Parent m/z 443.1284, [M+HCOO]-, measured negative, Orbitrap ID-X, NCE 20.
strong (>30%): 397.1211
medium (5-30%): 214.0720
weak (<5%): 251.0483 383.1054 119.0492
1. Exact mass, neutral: 398.1303
2. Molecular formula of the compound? C19H16F2N6O2
3. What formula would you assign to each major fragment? 397.1211 C19H15F2N6O2-
4. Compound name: 2,4-difluoro-N-(2-(4-((furan-2-ylmethyl)amino)-1H-pyrazolo(3,4-d)pyrimidin-1-yl)ethyl)benzamide
5. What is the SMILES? O=C(NCCn1ncc2c(NCc3ccco3)ncnc21)c1ccc(F)cc1F
